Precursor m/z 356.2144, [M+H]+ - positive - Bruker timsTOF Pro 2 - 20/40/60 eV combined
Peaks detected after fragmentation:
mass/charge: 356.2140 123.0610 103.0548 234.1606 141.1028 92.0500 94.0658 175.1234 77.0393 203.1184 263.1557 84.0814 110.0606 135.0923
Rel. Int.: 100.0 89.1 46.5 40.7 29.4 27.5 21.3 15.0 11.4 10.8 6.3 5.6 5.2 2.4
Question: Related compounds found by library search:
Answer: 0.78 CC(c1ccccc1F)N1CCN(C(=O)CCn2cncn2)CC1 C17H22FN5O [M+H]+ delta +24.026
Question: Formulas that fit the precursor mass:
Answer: C21H26FN3O (+3.2 ppm), C18H30FN3OS (-6.3 ppm), C24H25N3 (+6.4 ppm), C15H31F2N3O2S (-9.5 ppm); 32 CHNOPSFCl formulas within 10 ppm
Question: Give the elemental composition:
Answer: C21H26FN3O
Question: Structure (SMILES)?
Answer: CC(c1ccc(F)cc1)N(C)C(=O)C1CCCN(Cc2cccnc2)C1
Question: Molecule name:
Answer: N-[1-(4-fluorophenyl)ethyl]-N-methyl-1-[(pyridin-3-yl)methyl]piperidine-3-carboxamide
